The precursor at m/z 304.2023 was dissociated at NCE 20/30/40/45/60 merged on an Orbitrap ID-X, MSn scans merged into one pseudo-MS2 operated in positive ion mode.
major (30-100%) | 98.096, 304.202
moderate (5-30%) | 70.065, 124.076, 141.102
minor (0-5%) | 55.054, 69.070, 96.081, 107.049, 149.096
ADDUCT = [M+H]+
FORMULA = C17H25N3O2
FRAGMENTS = 141.102 C7H13N2O+, 124.076 C7H10NO+, 98.096 C6H12N+
SMILES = CCCOc1ccc(C=NNC(=O)CN2CCCCC2)cc1
